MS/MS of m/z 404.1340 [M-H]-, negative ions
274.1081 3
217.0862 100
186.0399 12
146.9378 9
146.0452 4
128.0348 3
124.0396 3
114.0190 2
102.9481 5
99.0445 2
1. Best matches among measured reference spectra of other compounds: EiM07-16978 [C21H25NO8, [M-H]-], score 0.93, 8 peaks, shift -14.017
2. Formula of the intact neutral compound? C20H23NO8
3. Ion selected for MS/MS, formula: C20H22NO8-
4. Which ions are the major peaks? 274.1081 C15H16NO4-, 217.0862 C13H13O3-, 186.0399 C7H8NO5-, 146.0452 C5H8NO4-
5. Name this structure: EiM07-16914
6. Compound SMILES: CCCc1cc(=O)oc2c(C)c(OCC(=O)NC(CCC(=O)O)C(=O)O)ccc12
7. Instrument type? Orbitrap ID-X
8. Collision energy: NCE 30
